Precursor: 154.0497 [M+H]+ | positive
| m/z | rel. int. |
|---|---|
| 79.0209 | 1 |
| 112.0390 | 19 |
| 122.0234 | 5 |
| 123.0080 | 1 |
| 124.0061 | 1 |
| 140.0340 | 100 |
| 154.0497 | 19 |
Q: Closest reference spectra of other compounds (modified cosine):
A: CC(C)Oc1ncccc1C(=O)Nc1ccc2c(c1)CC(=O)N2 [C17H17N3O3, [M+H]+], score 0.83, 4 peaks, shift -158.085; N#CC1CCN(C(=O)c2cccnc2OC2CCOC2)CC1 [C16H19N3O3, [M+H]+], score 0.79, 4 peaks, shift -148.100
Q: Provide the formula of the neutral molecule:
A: C7H7NO3
Q: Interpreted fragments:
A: 140.0340 C6H6NO3+, 122.0234 C6H4NO2+, 112.0390 C5H6NO2+
Q: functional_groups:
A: ester; methoxy; pyridine
Q: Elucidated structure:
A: COC(=O)c1ccc(O)cn1
Q: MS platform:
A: Orbitrap ID-X
Q: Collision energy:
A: NCE 15%
